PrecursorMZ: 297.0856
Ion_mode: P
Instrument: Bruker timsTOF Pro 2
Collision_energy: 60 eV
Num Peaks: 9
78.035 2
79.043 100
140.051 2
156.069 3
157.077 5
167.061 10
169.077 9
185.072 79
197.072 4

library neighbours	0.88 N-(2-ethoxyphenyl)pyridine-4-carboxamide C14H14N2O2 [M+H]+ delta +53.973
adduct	[M+H]+
candidate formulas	C9H9FN8O3 (+0.5 ppm), C7H11F3N8S (+1.3 ppm), C8H16N4O6S (-2.5 ppm), C14H11F3N2O2 (+3.6 ppm), C11H15ClF6 (+5.7 ppm); 50 CHNOPSFCl formulas within 10 ppm
formula	C14H11F3N2O2
groups	amide; benzene ring; pyridine; trifluoromethyl
smiles	O=C(Nc1ccccc1OCC(F)(F)F)c1ccncc1
